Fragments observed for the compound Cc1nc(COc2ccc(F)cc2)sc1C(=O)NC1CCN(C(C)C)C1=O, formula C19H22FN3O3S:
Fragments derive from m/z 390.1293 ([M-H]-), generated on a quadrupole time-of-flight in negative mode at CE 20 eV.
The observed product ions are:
strong (>30%): 222.040 111.025 150.036 390.129
medium (5-30%): 167.084 70.997
weak (<5%): 202.027 202.034 70.993
Ion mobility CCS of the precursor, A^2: 201.7
